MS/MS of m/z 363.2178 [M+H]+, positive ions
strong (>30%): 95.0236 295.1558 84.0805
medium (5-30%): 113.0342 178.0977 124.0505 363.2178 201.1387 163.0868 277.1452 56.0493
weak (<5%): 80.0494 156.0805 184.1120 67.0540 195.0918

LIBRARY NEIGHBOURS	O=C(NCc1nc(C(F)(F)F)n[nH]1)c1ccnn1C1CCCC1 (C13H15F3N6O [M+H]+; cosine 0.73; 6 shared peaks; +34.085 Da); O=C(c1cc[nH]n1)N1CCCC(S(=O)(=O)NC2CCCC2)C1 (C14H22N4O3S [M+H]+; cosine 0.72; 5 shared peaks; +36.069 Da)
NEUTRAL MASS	362.2107
FORMULA	C22H26N4O
FRAGMENTS	295.1558 C17H19N4O+; 178.0977 C9H12N3O+; 124.0505 C5H6N3O+; 95.0236 C4H3N2O+; 84.0805 C5H10N+
DIAGNOSTIC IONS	84.0805 = tetrahydropyridinium (piperidine type)
SMILES	c1(C2CCN(C(=O)c3ccnn3C3CCCC3)CC2)c[nH]c2ccccc12
INSTRUMENT	Orbitrap ID-X
COLLISION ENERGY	merged NCE 20/30/60
